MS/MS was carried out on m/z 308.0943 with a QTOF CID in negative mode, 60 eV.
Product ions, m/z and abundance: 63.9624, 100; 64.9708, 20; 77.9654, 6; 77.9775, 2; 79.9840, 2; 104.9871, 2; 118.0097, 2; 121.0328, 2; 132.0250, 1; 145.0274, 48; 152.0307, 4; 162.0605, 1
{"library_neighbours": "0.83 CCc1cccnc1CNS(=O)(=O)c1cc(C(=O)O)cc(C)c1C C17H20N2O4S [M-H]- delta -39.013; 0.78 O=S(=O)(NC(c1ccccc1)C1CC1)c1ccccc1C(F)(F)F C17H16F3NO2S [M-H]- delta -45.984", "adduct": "[M-H]-", "candidate_formulas": "C13H18F3NO2S (+1.8 ppm), C9H17FN5O4P (+4.4 ppm), C8H19N7O2S2 (-8.4 ppm); 46 CHNOPSFCl formulas within 10 ppm", "formula": "C13H18F3NO2S", "fragments": "152.0307 C8H4F2N-; 145.0274 C7H4F3-; 77.9654 NO2S-; 64.9708 HO2S-; 63.9624 O2S-", "smiles": "CCCCS(=O)(=O)NC(C)c1cccc(C(F)(F)F)c1"}
